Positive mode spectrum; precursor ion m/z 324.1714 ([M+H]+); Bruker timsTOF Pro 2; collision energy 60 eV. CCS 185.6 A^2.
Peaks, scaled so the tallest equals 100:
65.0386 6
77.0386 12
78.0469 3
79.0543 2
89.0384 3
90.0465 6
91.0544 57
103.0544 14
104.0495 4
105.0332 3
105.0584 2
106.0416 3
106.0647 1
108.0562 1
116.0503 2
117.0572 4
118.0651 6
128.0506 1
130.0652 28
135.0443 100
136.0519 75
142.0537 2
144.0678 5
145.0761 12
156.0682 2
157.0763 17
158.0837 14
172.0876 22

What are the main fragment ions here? 172.0876 C10H10N3+, 158.0837 C10H10N2+, 157.0763 C10H9N2+, 145.0761 C9H9N2+, 135.0443 C8H7O2+, 130.0652 C9H8N+, 103.0544 C8H7+, 91.0544 C7H7+
Any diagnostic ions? 91.0544 = benzyl/tropylium, 77.0386 = phenyl
Give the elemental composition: C19H21N3O2
Proposed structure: COc1cccc(CNCc2ccc(-n3ccnc3)cc2)c1OC
